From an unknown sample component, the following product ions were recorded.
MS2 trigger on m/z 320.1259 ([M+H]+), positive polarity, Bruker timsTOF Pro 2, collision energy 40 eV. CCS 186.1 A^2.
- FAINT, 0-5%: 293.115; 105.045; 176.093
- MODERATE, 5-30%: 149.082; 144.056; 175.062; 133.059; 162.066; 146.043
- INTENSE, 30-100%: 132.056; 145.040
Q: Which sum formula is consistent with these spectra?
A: C16H13N7O
Q: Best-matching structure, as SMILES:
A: c1ccc2[nH]nc(C(=O)NCc3ccc(-n4cncn4)nc3)c2c1
